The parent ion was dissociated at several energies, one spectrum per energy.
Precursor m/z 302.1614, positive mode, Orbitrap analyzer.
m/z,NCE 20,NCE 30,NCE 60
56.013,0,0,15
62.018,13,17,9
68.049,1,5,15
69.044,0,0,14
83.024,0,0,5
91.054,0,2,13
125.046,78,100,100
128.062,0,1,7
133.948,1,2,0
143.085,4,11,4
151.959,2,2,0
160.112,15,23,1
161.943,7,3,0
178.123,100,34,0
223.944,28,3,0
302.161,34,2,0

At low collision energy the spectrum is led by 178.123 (C11H16NO+); at high energy, 125.046 (C4H5N4O+) takes over.
Adduct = [M+H]+
Fragments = 178.123 C11H16NO+, 160.112 C11H14N+, 143.085 C11H11+, 125.046 C4H5N4O+, 91.054 C7H7+, 69.044 C3H5N2+, 68.049 C4H6N+, 56.013 C2H2NO+
Formula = C15H19N5O2
Smiles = Cn1nncc1NC(=O)N1CC(O)C(Cc2ccccc2)C1
Name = rac-(3R,4S)-3-benzyl-4-hydroxy-N-(1-methyl-1H-1,2,3-triazol-5-yl)pyrrolidine-1-carboxamide
